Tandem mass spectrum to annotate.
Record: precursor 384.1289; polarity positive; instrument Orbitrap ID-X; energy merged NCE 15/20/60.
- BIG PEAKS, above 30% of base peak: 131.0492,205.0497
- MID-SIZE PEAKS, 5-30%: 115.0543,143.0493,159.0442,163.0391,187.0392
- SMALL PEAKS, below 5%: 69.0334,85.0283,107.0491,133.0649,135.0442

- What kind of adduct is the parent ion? [M+NH4]+
- Write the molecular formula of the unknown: C17H18O9
- Tentative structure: O=C(O)C=Cc1ccc2occc2c1OC1OC(CO)C(O)C(O)C1O
